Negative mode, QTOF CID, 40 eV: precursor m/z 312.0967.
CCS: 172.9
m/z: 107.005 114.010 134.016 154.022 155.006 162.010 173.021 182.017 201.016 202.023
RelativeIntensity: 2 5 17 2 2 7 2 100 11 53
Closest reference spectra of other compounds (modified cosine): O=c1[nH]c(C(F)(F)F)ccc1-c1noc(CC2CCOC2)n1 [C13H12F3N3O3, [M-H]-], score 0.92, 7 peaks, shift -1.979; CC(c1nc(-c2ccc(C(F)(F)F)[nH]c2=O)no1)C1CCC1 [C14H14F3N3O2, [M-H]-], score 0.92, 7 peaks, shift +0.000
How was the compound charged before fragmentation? [M-H]-
Neutral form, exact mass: 313.1038
Possible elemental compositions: C14H14F3N3O2 (+0.5 ppm), C11H18ClF6N (+2.5 ppm), C12H19F3NO3P (-4.8 ppm), C20H12FN3 (+7.8 ppm), C10H10F3N9 (+9.1 ppm); 47 CHNOPSFCl formulas within 10 ppm
Write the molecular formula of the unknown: C14H14F3N3O2
Formula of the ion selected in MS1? C14H13F3N3O2-
Which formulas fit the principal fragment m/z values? 202.023 C7H3F3N3O-; 182.017 C7H2F2N3O-
Neutral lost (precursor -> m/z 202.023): C7H10O
Functional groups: pyridine, trifluoromethyl
Write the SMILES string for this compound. CC(Cc1nc(-c2ccc(C(F)(F)F)[nH]c2=O)no1)C1CC1
Compound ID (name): 3-[5-(2-cyclopropylpropyl)-1,2,4-oxadiazol-3-yl]-6-(trifluoromethyl)-1,2-dihydropyridin-2-one
